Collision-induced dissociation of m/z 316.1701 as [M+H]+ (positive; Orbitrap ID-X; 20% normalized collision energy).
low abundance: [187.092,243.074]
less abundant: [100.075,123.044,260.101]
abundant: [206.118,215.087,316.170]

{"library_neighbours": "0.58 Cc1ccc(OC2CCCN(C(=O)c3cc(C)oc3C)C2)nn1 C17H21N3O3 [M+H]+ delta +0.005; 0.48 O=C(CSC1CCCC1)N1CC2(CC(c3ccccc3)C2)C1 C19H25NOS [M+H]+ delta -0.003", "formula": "C19H22FNO2", "precursor_ion": "C19H23FNO2+", "fragments": "215.087 C14H12FO+; 206.118 C12H16NO2+; 100.075 C5H10NO+", "groups": "secondary amine; benzene ring; aryl fluoride", "smiles": "Fc1ccccc1COc1cccc(CNCC2CCCO2)c1"}
